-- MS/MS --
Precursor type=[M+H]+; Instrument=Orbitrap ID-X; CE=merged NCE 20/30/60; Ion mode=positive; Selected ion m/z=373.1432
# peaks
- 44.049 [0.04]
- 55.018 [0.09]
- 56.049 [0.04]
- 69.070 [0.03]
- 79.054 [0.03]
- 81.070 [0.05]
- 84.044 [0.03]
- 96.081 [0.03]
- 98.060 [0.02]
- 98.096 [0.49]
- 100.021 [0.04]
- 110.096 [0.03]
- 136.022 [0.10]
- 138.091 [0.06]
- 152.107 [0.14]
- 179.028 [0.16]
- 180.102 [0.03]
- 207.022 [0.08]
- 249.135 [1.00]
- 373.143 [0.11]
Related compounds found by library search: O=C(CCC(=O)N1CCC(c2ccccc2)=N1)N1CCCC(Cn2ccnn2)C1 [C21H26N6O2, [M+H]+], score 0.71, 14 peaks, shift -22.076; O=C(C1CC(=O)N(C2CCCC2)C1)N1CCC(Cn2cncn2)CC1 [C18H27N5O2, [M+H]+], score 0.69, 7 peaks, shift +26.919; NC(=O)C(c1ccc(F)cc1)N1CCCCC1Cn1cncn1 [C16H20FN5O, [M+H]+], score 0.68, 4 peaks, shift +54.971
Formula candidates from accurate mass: C16H21F5O4 (-0.2 ppm), C9H21F5N6O2S (-2.0 ppm), C17H20N6O2S (-2.5 ppm), C19H29ClOS2 (+2.9 ppm), C15H14F2N10 (-3.2 ppm); 54 CHNOPSFCl formulas within 5 ppm
Top-ranked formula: C17H20N6O2S
Main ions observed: 179.028 C8H7N2OS+, 152.107 C9H14NO+, 98.096 C6H12N+
Interpret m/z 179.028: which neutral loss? C9H14N4O
Ring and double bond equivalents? 11
Groups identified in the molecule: amide, piperidine, thiophene
Structure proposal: O=C(CCc1nc(-c2cccs2)no1)N1CCC(Cn2ccnn2)CC1
